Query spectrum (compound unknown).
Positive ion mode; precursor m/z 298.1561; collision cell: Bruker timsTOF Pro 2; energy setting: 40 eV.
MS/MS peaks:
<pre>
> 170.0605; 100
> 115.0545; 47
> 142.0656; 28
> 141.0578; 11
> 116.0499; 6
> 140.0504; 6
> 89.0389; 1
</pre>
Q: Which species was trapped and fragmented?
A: [M+H]+
Q: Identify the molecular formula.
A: C17H19N3O2
Q: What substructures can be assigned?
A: amide, nitrile, benzene ring, pyrrolidine
Q: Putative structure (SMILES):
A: C1C(C(N)=O)C(C)CN1C(=O)c1ccc(C2(C#N)CC2)cc1
Q: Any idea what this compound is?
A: (3S,4S)-1-[4-(1-cyanocyclopropyl)benzoyl]-4-methylpyrrolidine-3-carboxamide
